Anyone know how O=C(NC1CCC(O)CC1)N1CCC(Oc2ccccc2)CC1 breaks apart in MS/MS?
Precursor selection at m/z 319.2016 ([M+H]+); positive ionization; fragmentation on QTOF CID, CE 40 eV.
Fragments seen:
mz,intensity,formula
84.0813,100,C5H10N+
178.1239,18,C11H16NO+
81.0705,13,C6H9+
176.0714,10,C10H10NO2+
110.0609,9,C6H8NO+
133.0658,9,C9H9O+
107.0495,8,C7H7O+
204.1024,6,C12H14NO2+
